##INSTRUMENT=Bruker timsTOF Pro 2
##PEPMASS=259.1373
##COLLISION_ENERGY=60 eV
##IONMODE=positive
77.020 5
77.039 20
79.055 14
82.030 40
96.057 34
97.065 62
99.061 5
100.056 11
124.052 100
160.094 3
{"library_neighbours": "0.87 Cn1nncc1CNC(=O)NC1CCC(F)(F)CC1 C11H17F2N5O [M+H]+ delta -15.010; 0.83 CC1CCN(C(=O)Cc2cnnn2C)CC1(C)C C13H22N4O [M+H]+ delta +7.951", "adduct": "[M+H]+", "formula": "C11H16F2N4O", "smiles": "Cn1nncc1CC(=O)N1CCC(C(F)F)CC1"}
